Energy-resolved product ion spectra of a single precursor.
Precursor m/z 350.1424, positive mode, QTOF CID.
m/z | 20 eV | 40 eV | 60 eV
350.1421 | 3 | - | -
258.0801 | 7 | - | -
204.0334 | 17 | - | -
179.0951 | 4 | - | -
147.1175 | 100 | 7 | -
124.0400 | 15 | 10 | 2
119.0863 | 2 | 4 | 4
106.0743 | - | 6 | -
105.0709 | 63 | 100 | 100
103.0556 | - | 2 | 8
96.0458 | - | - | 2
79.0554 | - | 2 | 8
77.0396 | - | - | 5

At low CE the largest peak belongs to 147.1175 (C11H15+); by high CE, 105.0709 (C8H9+) is largest.
adduct	[M+H]+
formula	C18H23NO4S
smiles	Cc1ccccc1C(NC(=O)c1ccc(CS(C)(=O)=O)o1)C(C)C
